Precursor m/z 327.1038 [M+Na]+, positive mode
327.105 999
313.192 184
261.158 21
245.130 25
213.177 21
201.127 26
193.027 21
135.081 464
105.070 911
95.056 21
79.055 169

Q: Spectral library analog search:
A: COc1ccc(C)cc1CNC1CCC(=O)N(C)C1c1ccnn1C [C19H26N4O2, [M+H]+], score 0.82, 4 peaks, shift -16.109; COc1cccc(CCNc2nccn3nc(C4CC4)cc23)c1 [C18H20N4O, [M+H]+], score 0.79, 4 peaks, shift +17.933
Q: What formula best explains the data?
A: C17H20O3S
Q: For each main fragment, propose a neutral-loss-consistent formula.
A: 135.081 C9H11O+; 105.070 C8H9+; 79.055 C6H7+
Q: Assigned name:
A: 1-methoxy-4-methyl-2-[(2-phenylethanesulfonyl)methyl]benzene
Q: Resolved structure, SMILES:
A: c1(CS(=O)(=O)CCc2ccccc2)cc(C)ccc1OC
Q: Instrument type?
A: Bruker timsTOF Pro 2
Q: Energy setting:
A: 20/40/60 eV combined
Q: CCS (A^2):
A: 175.4
